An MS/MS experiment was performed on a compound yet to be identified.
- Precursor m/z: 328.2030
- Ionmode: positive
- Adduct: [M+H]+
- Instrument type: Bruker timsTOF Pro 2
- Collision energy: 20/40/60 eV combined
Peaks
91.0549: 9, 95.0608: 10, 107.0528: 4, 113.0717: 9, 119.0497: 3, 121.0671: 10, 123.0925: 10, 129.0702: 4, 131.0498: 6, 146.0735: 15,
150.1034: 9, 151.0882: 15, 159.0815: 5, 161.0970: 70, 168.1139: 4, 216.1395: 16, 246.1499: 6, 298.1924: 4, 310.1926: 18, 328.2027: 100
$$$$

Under [M+H]+, neutral M equals 328.2030 - 1.0073 = 327.1957 Da.
Mass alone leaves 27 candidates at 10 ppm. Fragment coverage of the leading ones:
C16H26FN3O3 -0.3 ppm, 82%
C19H25N3O2 +3.2 ppm, 94%
C14H26ClN7 +5.8 ppm, 77%
C12H22FN9O +7.9 ppm, 94%
Candidate C19H25N3O2 preferred (+3.2 ppm, RDBE 9); candidates such as C12H22FN9O achieve the same coverage only with more heteroatom kinds.
Formulas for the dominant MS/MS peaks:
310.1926 C19H24N3O+, loss of water (H2O)
216.1395 C14H18NO+, loss of C5H8N2O
161.0970 C11H13O+, loss of C8H13N3O
151.0882 C8H11N2O+, loss of C11H15NO
146.0735 C8H8N3+, loss of C11H18O2
123.0925 C7H11N2+, loss of C12H15NO2
121.0671 C8H9O+, loss of C11H17N3O; methoxybenzyl
113.0717 C5H9N2O+, loss of C14H17NO
95.0608 C5H7N2+, loss of C14H19NO2
Annotated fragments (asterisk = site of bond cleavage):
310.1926 *CCC(NC1CCc2ccc(OC)cc2C1)C(*)c1nccn1C
161.0970 *C1CCc2ccc(OC)cc2C1
151.0882 *C1CCOC1c1nccn1C
113.0717 *OC(*)c1nccn1C
Confirmed: COc1ccc2c(c1)CC(NC1CCOC1c1nccn1C)CC2 (C19H25N3O2).
Without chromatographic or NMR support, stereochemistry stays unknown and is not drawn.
